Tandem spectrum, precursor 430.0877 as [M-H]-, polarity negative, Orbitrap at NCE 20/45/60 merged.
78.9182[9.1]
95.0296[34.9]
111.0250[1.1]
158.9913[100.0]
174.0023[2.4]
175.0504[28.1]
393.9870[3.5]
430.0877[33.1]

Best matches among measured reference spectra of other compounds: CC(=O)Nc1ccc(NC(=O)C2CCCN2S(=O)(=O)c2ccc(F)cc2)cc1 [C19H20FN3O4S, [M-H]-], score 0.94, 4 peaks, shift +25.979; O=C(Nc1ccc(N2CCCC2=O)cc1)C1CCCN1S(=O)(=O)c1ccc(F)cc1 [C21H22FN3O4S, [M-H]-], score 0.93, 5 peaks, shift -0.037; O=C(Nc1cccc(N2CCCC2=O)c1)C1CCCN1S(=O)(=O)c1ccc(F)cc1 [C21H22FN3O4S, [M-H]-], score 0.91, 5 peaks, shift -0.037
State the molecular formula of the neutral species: C20H18FN3O5S
Q: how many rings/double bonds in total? 13
Q: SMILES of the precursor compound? CN1C(=O)c2cccc(NC(=O)C3CCCN3S(=O)(=O)c3ccc(F)cc3)c2C1=O
